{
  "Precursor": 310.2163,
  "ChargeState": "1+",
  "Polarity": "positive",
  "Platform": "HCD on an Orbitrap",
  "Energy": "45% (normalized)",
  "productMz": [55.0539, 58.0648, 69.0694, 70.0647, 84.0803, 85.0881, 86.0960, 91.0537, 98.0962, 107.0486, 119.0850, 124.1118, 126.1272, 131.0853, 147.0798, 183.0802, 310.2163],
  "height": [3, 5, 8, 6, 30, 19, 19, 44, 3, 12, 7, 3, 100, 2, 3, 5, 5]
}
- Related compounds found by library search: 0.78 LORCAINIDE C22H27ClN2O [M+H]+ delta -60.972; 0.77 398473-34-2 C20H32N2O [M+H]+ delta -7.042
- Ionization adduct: [M+H]+
- Formula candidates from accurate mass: C11H25F2N7O (+0.5 ppm), C21H27NO (-0.8 ppm), C13H31N3O3S (+1.3 ppm), C16H27F4N (+3.4 ppm), C18H28FNO2 (-4.5 ppm); 7 CHNOPSFCl formulas within 5 ppm
- Formula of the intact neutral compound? C21H27NO
- Identify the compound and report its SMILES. N1(C(C)COc2ccccc2Cc2ccccc2)CCCCC1
- Compound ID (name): Benproperine
